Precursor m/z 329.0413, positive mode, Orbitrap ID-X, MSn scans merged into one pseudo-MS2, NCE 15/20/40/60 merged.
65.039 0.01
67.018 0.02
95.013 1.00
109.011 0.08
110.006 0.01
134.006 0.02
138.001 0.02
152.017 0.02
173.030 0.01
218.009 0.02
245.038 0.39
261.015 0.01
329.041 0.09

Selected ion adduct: [M+H]+
Give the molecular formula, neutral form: C16H12N2O2S2
What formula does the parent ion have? C16H13N2O2S2+
What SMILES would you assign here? O=C(c1ccco1)N1N=C(c2cccs2)CC1c1cccs1
